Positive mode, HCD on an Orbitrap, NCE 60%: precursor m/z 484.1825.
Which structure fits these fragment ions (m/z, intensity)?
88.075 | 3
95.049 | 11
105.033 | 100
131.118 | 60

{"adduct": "[M+H]+", "formula": "C26H30ClN3O2S", "groups": "amide; alcohol; tertiary amine; benzene ring; piperazine; thiophene; aryl chloride", "smiles": "CCc1cc(C(c2ccc(Cl)cc2)N2CCN(CCO)CC2)c(NC(=O)c2ccccc2)s1", "name": "N-(3-{(4-chlorophenyl)[4-(2-hydroxyethyl)piperazin-1-yl]methyl}-5-ethylthiophen-2-yl)benzamide"}
